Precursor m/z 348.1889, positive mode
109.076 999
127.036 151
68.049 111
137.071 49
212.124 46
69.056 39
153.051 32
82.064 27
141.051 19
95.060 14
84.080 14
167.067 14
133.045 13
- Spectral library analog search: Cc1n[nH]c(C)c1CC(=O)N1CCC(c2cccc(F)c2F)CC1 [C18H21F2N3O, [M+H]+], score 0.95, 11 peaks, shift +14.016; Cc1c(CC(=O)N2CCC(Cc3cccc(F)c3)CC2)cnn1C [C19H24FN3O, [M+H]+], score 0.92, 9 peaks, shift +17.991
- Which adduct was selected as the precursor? [M+H]+
- Exact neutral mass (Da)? 347.1809
- Which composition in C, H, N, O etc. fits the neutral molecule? C19H23F2N3O
- Which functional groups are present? amide; benzene ring; piperidine; pyrazole; aryl fluoride
- What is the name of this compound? 1-{4-[(2,3-difluorophenyl)methyl]piperidin-1-yl}-2-(3,5-dimethyl-1H-pyrazol-4-yl)ethan-1-one
- Which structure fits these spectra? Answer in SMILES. c1(C)[nH]nc(C)c1CC(=O)N1CCC(Cc2cccc(F)c2F)CC1
- Which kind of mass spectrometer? Bruker timsTOF Pro 2
- CE: 60 eV
- CCS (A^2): 187.7
